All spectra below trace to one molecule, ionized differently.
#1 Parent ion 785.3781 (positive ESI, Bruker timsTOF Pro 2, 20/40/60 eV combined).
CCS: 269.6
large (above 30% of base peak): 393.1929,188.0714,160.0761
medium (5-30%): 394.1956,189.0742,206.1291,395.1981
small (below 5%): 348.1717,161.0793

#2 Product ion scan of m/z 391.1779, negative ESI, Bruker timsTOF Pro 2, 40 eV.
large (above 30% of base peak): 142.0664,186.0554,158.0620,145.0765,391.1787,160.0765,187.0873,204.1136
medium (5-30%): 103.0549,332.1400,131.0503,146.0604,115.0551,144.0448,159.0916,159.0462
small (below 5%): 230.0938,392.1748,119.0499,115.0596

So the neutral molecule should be 392.1854 from 785.3781 as [2M+H]+; 392.1852 from 391.1779 as [M-H]-.
{"formula": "C22H24N4O3", "fragments": "from the [M-H]- precursor, 186.0554 C11H8NO2-; 160.0765 C10H10NO-; 158.0620 C10H8NO-; 145.0765 C9H9N2-; 142.0664 C10H8N-", "smiles": "NC(=O)CN1CCc2ccc(NC(=O)CN3CCc4ccccc4C3=O)cc2C1"}
